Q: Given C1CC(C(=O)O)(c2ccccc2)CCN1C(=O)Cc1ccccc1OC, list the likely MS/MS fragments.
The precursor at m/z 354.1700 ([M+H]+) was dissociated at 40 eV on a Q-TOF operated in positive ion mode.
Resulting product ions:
91.054 47 C7H7+
93.070 10 C7H9+
121.065 100 C8H9O+
131.086 3 C10H11+
160.112 62 C11H14N+
188.107 3 C12H14NO+
206.118 21 C12H16NO2+
